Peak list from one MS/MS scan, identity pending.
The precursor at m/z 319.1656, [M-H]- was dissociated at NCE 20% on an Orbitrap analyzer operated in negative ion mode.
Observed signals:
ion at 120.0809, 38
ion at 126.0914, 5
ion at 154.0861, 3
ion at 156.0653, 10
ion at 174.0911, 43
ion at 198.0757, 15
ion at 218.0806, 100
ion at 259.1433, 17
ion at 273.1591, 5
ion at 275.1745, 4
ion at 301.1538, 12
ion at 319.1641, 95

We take [M-H]-, so the intact neutral weighs 319.1656 + 1.0073 = 320.1729 Da.
Entry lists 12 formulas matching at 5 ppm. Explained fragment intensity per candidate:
C11H25N6O3P +0.9 ppm, 69%
C15H26F2N2OS -1.6 ppm, 71%
C17H24N2O4 -2.3 ppm, 100%
C10H21FN8O3 +2.5 ppm, 86%
C10H24N8O2S -4.4 ppm, 79%
C17H24N2O4 (-2.3 ppm, RDBE 7) gives the best fit to the product ions.
Peak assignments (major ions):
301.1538 C17H21N2O3-, loss of water (H2O)
259.1433 C15H19N2O2-, loss of C2H4O2
218.0806 C12H12NO3-, loss of C5H11NO
198.0757 C9H12NO4-, loss of C8H11N
174.0911 C11H12NO-, loss of C6H11NO3
156.0653 C7H10NO3-, loss of C10H13NO
120.0809 C8H10N-, loss of C9H13NO4
Annotation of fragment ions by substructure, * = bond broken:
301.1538 *C(=O)C(CC(=O)Nc1ccccc1CC)NCC1CCCO1
259.1433 *Cc1ccccc1NC(=O)CC(*)NCC1CCCO1
218.0806 *C(CC(=O)Nc1ccccc1CC)C(=O)O
198.0757 *C(=O)CC(NCC1CCCO1)C(=O)O
ID: CCc1ccccc1NC(=O)CC(NCC1CCCO1)C(=O)O  FORMULA: C17H24N2O4
